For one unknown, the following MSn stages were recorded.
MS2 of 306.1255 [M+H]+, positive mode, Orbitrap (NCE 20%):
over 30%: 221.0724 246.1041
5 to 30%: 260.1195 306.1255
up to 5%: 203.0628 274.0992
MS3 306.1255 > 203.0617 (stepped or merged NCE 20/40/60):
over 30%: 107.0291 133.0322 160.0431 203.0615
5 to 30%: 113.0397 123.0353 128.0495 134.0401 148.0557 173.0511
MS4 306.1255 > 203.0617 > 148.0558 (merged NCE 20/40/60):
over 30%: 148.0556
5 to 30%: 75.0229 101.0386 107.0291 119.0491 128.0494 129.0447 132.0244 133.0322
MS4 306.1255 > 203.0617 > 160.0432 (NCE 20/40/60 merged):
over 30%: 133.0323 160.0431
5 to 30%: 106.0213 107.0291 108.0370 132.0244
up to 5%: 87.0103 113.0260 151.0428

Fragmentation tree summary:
C15H17FN3O3+ -(C4H9NO2)-> C11H8FN2O+ -(C2HNO)-> C9H7FN+
C15H17FN3O3+ -(C4H9NO2)-> C11H8FN2O+ -(C2H3O)-> C9H5FN2+
Q: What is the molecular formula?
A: C15H16FN3O3
Q: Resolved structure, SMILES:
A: C(=O)(OC)C(C)NC(=O)c1cc(C)n(-c2cccc(F)c2)n1
